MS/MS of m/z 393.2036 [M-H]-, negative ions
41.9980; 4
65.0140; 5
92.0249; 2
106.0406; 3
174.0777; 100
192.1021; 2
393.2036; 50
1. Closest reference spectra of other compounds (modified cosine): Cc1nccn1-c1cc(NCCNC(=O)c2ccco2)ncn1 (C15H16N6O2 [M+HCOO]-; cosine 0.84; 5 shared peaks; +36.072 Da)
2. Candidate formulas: C16H27ClN10 (0.0 ppm), C19H36FO3PS (+0.5 ppm), C17H31FN2O7 (-1.7 ppm), C21H26N6O2 (-2.2 ppm), C10H28F2N8O6 (+2.3 ppm); 34 CHNOPSFCl formulas within 5 ppm
3. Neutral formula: C21H26N6O2
4. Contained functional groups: amide, benzene ring, imidazole, pyrimidine
5. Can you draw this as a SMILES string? CCCCOc1ccc(C(=O)NCCNc2cc(-n3ccnc3C)ncn2)cc1
6. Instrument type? Orbitrap ID-X
7. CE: stepped or merged NCE 20/45/60
